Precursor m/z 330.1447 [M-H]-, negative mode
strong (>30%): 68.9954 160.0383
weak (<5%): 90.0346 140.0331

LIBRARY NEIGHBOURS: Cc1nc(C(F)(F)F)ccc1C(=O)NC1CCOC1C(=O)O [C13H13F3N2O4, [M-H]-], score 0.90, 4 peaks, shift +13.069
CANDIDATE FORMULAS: C18H22FN3S (+0.4 ppm), C15H20F3N3O2 (+3.7 ppm), C11H27Cl2N5O2 (-6.7 ppm), C8H17F4N9O (+8.3 ppm); 43 CHNOPSFCl formulas within 10 ppm
FORMULA: C15H20F3N3O2
GROUPS: amide, tertiary amine, pyridine, morpholine, trifluoromethyl
SMILES: Cc1nc(C(F)(F)F)ccc1C(=O)NCCN1CCOCC1C
INSTRUMENT: Bruker timsTOF Pro 2
COLLISION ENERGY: 60 eV
CCS: 179.0
